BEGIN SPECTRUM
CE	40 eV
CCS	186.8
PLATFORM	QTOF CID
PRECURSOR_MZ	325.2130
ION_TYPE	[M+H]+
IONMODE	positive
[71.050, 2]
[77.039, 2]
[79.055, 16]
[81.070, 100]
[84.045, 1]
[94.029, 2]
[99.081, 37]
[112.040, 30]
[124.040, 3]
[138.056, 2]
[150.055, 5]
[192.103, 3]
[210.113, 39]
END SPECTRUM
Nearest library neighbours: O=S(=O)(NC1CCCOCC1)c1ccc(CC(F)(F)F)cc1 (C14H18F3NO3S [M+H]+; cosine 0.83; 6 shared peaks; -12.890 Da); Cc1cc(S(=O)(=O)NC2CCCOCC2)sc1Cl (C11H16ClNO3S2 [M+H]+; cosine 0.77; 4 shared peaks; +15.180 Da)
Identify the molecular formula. C17H28N2O4
What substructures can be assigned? amide
Any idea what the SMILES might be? C1COCCC(NC(=O)C2CC2C(=O)NC2CCCOCC2)C1
